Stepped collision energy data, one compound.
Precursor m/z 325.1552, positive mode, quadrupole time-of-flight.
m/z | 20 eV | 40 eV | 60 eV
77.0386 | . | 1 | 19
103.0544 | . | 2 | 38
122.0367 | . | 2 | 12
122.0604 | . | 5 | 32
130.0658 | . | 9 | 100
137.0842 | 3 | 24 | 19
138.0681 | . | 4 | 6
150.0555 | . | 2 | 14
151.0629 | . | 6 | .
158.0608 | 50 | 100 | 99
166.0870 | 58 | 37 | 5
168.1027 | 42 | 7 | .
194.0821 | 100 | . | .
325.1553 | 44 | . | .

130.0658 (C9H8N+) becomes the base peak at high energy, while 194.0821 (C10H12NO3+) holds that role at low energy.
Adduct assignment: [M+H]+. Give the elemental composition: C19H20N2O3. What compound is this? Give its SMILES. O(C)c1ccc(N(C)C(=O)c2c(C)[nH]c3ccccc23)cc1OC.
